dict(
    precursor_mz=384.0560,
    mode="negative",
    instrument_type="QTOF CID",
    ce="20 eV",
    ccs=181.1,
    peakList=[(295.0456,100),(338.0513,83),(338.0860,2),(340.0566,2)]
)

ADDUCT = [M+HCOO]-
FORMULA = C14H18BrN3O2
SMILES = Cc1cc(C)c(Br)c(C(=O)NC2CCN(C(N)=O)C2)c1
